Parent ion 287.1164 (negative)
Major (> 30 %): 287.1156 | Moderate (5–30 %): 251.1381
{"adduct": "[M+Cl]-", "formula": "C13H20N2O3", "precursor_ion": "C13H20ClN2O3-", "smiles": "Cc1noc(C)c1C(=O)NCC1(CO)CCCC1", "instrument": "Orbitrap ID-X", "collision_energy": "NCE 15/20/60 merged"}
